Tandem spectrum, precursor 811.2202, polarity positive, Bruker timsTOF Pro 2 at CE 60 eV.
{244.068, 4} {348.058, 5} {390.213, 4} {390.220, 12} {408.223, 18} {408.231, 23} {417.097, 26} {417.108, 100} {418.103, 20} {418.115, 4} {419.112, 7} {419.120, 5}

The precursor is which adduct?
[2M+Na]+
What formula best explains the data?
C21H18N2O6
Precursor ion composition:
C42H36N4NaO12+
Functional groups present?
ester; lactam; methoxy; benzene ring
Proposed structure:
c1cccc2c1C(=O)N(c1ccc3c(c1)OCCO3)C1(C(=O)OC)CCC(=O)N21
